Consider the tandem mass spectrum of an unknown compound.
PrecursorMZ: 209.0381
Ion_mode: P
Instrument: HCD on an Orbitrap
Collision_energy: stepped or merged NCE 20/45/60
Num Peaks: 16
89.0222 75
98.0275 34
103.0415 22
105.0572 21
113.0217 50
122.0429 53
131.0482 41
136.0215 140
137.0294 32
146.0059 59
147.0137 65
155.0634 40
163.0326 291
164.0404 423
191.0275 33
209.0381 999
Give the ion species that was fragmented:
[M+H]+
NEUTRAL_LOSSES:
CH2O2 (formic acid (or H2O + CO)) to 163.0326
What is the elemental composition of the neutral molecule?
C9H8N2O2S
Q: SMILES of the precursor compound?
n1c(N)sc2cc(CC(=O)O)ccc12
